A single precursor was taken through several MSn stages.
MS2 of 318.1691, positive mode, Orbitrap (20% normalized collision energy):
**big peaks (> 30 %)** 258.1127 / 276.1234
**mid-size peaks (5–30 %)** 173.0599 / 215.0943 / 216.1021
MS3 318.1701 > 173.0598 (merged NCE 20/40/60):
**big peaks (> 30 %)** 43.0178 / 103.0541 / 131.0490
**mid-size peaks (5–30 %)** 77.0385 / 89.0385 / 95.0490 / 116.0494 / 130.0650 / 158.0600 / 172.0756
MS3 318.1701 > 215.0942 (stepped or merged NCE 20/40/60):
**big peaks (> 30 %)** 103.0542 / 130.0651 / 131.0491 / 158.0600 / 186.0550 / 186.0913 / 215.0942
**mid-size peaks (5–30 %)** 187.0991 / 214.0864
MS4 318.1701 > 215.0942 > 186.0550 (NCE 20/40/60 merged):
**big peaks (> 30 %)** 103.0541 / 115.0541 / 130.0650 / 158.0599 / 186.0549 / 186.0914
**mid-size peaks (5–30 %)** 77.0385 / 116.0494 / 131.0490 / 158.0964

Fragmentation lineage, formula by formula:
C18H24NO4+ -(C7H15NO2)-> C11H9O2+
C18H24NO4+ -(C5H11O2)-> C13H13NO2+ -(C2H5)-> C11H8NO2+
Adduct	[M+H]+
Formula	C18H23NO4
Smiles	CC(=O)C1=C(O)C(=O)N(CCCOC(C)C)C1c1ccccc1
